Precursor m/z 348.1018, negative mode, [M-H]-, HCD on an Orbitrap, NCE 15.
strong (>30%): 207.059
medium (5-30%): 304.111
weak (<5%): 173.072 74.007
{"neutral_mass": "349.1096", "formula": "C16H19N3O4S", "class": "Organoheterocyclic compounds > Lactams > Beta lactams", "np_class": "Amino acids and Peptides / β-lactams / Penicillins", "name": "Ampicillin", "smiles": "CC1(C)SC2C(NC(=O)C(N)c3ccccc3)C(=O)N2C1C(=O)O", "reported_from": "Streptomyces niveus, Streptomyces koyangensis, Streptomyces hygroscopicus, Streptomyces albidoflavus"}
